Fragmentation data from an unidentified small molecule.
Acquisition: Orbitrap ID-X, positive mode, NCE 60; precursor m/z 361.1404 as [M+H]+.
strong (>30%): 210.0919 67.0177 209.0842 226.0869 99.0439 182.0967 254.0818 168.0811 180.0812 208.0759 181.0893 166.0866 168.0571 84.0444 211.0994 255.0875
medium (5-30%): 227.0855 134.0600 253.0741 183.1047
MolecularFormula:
C18H20N2O6
Identify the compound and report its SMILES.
CCOC(=O)C1=C(C)NC(C)=C(C(=O)OC)C1c1cccc([N+](=O)[O-])c1
Give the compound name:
nitrendipine
